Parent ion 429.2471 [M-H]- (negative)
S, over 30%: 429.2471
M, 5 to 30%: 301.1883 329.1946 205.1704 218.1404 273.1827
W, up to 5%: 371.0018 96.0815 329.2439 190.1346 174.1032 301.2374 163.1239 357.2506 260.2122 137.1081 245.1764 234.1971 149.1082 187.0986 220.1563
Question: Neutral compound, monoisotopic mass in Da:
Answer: 430.2553
Question: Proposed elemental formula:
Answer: C19H30N10O2
Question: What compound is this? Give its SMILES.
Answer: CC(C)(C)n1cc(CN(Cc2cn(CC(=O)O)nn2)Cc2cn(C(C)(C)C)nn2)nn1
Question: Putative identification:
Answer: BTTAA
Question: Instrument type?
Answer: Orbitrap ID-X
Question: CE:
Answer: NCE 20
